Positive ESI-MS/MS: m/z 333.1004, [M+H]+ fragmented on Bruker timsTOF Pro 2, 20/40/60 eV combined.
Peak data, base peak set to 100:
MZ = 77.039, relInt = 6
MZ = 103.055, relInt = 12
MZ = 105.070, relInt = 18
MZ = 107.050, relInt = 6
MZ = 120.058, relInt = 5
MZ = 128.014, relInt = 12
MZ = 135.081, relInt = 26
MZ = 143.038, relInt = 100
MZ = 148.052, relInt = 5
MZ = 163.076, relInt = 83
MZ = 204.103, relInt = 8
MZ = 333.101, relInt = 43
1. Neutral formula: C17H17ClN2O3
2. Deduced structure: COc1ccc2c(c1)CC(C(=O)N(C)c1ccc(Cl)cn1)CO2
